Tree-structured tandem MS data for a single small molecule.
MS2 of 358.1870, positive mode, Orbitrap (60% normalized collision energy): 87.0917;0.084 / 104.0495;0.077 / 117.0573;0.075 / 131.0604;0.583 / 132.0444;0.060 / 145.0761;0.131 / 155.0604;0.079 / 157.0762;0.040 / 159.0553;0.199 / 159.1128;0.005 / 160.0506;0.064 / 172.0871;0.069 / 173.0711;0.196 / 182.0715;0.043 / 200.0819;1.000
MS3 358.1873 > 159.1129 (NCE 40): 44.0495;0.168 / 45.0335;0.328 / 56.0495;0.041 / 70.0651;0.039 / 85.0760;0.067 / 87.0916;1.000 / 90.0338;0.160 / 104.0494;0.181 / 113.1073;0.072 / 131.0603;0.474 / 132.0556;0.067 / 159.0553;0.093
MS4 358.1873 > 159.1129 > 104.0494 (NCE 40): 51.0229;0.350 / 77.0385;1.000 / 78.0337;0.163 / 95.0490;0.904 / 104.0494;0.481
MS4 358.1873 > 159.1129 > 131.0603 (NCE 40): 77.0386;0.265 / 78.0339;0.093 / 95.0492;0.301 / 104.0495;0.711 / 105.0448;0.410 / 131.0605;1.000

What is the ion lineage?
C18H24N5O3+ -(C11H9N3O)-> C7H15N2O2+ -(H9NO2)-> C7H6N+
{"adduct": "[M+H]+", "formula": "C18H23N5O3", "smiles": "Cc1ccn(-c2ccccc2NC(=O)N2CCN(C(=O)C(C)O)CC2)n1"}
